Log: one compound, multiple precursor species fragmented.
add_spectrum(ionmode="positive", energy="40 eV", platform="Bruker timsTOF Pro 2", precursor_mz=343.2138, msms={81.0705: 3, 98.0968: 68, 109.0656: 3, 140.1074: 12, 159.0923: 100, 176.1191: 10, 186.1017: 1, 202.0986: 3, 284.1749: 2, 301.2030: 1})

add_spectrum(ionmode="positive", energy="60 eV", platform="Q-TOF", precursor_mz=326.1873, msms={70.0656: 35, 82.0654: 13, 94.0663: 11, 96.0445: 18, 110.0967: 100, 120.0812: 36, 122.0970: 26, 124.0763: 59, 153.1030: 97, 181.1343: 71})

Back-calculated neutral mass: 325.1800 from 343.2138 as [M+NH4]+; 325.1800 from 326.1873 as [M+H]+.
Suggest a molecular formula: C19H23N3O2. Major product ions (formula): from the [M+H]+ precursor, 181.1343 C10H17N2O+; 153.1030 C8H13N2O+; 124.0763 C7H10NO+; 120.0812 C8H10N+; 110.0967 C7H12N+. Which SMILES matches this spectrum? CN1CCC2(CCN(Cc3cc(-c4ccccc4)on3)CC2)C1=O.
